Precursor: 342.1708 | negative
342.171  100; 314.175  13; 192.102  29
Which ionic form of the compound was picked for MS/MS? [M-H]-. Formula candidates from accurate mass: C18H27F2NOS (-0.2 ppm), C20H25NO4 (-0.8 ppm), C12H29N3O6S (+1.1 ppm), C21H26FNS (+3.1 ppm), C13H22F5N5 (-4.3 ppm); 20 CHNOPSFCl formulas within 5 ppm. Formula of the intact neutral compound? C20H25NO4. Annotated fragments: 314.175 C19H24NO3-, 192.102 C11H14NO2-. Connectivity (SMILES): C1(C)CCC2C(=O)N(c3ccc(C(=O)OCCCC)cc3)C(=O)C2C1. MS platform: Orbitrap ID-X. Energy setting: NCE 20%.
